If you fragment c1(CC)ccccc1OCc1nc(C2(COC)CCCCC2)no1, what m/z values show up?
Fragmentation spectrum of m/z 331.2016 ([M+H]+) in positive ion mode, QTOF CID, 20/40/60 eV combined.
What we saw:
**BIG PEAKS (>30%)** 95.086 [C7H11+], 135.082 [C9H11O+], 153.103 [C8H13N2O+], 169.134 [C9H17N2O+], 195.113 [C10H15N2O2+], 331.202 [C19H27N2O3+]
**MID-SIZE PEAKS (5-30%)** 105.070 [C8H9+]
